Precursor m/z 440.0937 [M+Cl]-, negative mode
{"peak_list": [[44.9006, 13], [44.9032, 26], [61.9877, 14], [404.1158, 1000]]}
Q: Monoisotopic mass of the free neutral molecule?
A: 405.1244
Q: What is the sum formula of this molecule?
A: C23H20ClN3O2
Q: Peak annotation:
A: 404.1158 C23H19ClN3O2-
Q: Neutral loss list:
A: ClH (hydrogen chloride) to 404.1158
Q: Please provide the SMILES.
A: O=C(NCC1(c2ccc(Cl)cc2)CC1)c1ccc(NC(=O)c2ccncc2)cc1
Q: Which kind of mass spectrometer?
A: Orbitrap ID-X
Q: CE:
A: NCE 20%
